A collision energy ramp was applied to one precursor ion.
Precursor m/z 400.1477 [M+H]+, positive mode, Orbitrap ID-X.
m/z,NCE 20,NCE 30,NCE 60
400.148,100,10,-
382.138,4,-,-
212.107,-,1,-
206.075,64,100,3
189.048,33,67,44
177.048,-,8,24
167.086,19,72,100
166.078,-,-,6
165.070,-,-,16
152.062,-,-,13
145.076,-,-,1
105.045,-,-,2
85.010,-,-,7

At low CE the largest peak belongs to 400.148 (C24H22N3OS+); by high CE, 167.086 (C13H11+) is largest.
FRAGMENTS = 206.075 C10H12N3S+, 189.048 C10H9N2S+, 177.048 C9H9N2S+, 167.086 C13H11+, 165.070 C13H9+
FORMULA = C24H21N3OS
CLASS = Benzene and substituted derivatives / Diphenylmethanes
SMILES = O=C(NCCc1csc(-c2ccccn2)n1)C(c1ccccc1)c1ccccc1
